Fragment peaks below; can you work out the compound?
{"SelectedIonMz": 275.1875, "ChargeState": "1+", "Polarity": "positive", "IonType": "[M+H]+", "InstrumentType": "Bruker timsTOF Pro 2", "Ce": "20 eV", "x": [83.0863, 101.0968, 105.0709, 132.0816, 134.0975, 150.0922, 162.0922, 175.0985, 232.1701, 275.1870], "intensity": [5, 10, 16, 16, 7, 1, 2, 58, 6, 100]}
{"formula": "C15H22N4O", "smiles": "Cc1ccc(Cc2nnn(CC(O)C(C)(C)C)n2)cc1"}
